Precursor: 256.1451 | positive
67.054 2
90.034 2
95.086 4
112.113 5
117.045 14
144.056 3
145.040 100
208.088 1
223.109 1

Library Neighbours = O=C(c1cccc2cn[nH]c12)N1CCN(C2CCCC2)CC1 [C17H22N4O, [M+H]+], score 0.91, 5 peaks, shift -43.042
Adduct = [M+H]+
Formula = C15H17N3O
Precursor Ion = C15H18N3O+
Fragments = 145.040 C8H5N2O+, 144.056 C8H6N3+, 117.045 C7H5N2+, 112.113 C7H14N+, 95.086 C7H11+
Name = N-({[1,1'-bi(cyclopropane)]-1-yl}methyl)-1H-pyrrolo[3,2-b]pyridine-3-carboxamide
Smiles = O=C(NCC1(C2CC2)CC1)c1c[nH]c2cccnc12
Instrument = Bruker timsTOF Pro 2
Collision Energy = 40 eV
Ccs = 159.0
